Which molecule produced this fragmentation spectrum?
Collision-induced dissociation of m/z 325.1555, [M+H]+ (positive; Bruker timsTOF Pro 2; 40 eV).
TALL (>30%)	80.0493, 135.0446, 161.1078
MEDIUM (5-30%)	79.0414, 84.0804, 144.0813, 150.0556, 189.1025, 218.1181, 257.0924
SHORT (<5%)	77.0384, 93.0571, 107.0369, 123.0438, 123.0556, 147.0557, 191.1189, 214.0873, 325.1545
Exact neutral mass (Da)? 324.1474. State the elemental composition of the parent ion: C19H21N2O3+. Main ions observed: 161.1078 C10H13N2+; 135.0446 C8H7O2+; 80.0493 C5H6N+. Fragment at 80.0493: C5H6N+. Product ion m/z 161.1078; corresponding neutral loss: C9H8O3. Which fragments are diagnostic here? 135.0446 = methylenedioxybenzyl or methoxybenzoyl; 77.0384 = phenyl. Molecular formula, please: C19H20N2O3. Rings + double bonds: 11. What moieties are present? amide, benzene ring, pyridine. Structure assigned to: N-[(1,3-dioxaindan-5-yl)methyl]-N-cyclopentylpyridine-4-carboxamide. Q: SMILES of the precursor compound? O=C(c1ccncc1)N(Cc1ccc2c(c1)OCO2)C1CCCC1.
